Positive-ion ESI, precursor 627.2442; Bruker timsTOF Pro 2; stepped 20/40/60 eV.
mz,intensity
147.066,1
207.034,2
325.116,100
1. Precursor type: [2M+Na]+
2. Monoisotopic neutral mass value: 302.1267
3. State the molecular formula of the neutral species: C16H18N2O4
4. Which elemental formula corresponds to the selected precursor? C32H36N4NaO8+
